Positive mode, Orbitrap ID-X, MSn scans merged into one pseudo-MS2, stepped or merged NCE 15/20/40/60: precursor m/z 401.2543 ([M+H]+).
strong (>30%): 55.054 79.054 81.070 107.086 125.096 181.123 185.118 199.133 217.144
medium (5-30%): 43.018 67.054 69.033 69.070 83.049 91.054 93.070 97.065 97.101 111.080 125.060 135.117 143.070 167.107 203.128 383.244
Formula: C21H36O7
Class: Dicarboxylic acids and derivatives
Np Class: Polyketides > Polyethers > Macrotetrolides
Name: Bonactin
Smiles: OC(CC)CC1CCC(C(C)C(=O)OC(C)CC2CCC(C(C)C(=O)O)O2)O1
